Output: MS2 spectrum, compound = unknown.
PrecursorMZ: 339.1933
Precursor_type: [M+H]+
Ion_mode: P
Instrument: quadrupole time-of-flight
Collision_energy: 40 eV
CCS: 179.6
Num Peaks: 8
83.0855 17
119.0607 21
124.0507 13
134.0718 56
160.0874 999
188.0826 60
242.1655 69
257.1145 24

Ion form [M+H]+; neutral M computed as 339.1933 - 1.0073 = 338.1860.
Mass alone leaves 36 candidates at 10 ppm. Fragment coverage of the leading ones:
C20H25F3O +0.8 ppm, 98%
C18H22N6O +1.5 ppm, 100%
C16H27N4O2P -3.4 ppm, 100%
C17H26N2O5 +5.5 ppm, 100%
C22H26O3 -6.4 ppm, 98%
Equally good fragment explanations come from C18H22N6O and C17H26N2O5. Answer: C18H22N6O, with +1.5 ppm error and RDBE 11.
Fragment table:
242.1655 C15H20N3+, loss of C3H3N3O
188.0826 C10H10N3O+, loss of C8H13N3
160.0874 C9H10N3+, loss of C9H13N3O
134.0718 C7H8N3+, loss of C11H15N3O
The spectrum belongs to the C18H22N6O compound C1CCCCC1n1c(NC(=O)C(C)n2cncn2)nc2ccccc21.
